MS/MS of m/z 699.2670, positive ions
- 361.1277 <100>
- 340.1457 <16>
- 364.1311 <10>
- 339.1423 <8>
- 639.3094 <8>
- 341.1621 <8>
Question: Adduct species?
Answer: [2M+Na]+
Question: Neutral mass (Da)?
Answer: 338.1397
Question: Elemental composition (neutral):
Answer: C17H23ClN2O3
Question: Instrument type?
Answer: Bruker timsTOF Pro 2
Question: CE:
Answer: 40 eV
Question: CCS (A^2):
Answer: 246.6
